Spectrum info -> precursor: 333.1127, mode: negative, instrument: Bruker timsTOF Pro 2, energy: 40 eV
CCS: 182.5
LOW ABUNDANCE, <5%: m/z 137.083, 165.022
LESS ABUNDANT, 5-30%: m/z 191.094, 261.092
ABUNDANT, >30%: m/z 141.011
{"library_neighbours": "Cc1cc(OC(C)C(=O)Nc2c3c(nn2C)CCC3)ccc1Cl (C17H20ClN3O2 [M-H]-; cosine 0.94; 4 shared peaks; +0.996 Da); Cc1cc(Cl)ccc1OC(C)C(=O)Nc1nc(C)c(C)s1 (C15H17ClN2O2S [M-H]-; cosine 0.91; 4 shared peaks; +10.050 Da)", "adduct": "[M-H]-", "neutral_mass": "334.1197", "formula": "C16H19ClN4O2", "precursor_ion": "C16H18ClN4O2-", "fragments": "261.092 C13H14ClN4-; 191.094 C9H11N4O-; 141.011 C7H6ClO-", "name": "2-(2-chloro-5-methylphenoxy)-N-{5H,6H,7H,8H-[1,2,4]triazolo[4,3-a]pyridin-3-yl}propanamide", "smiles": "Cc1ccc(Cl)c(OC(C)C(=O)Nc2nnc3n2CCCC3)c1"}
